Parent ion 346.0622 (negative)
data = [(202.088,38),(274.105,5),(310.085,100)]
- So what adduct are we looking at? [M+Cl]-
- Formula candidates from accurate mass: C15H18ClNO4 (+1.2 ppm), C17H9N7 (+2.7 ppm), C21H13NO2 (-5.9 ppm); 51 CHNOPSFCl formulas within 10 ppm
- Identify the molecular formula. C15H18ClNO4
- Which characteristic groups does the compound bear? carboxylic acid, amide, benzene ring, aryl chloride
- Output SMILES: c1(Cl)ccccc1C1(C(=O)NC(C)C(=O)O)CCOCC1
- Instrument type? Bruker timsTOF Pro 2
- CE: stepped 20/40 eV
- CCS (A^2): 171.3
